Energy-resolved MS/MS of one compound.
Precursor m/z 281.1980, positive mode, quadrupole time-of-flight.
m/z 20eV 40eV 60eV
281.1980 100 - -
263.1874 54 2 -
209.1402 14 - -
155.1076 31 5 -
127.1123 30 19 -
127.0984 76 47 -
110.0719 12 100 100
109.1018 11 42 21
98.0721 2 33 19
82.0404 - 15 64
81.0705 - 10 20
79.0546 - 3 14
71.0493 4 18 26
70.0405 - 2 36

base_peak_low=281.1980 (C14H25N4O2+); base_peak_high=110.0719 (C5H8N3+)
Q: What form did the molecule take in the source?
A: [M+H]+
Q: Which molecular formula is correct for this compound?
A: C14H24N4O2
Q: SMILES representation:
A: CCn1ncnc1CNC(=O)C1CCCOC1C(C)C
Q: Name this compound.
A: N-[(1-ethyl-1H-1,2,4-triazol-5-yl)methyl]-2-(propan-2-yl)oxane-3-carboxamide
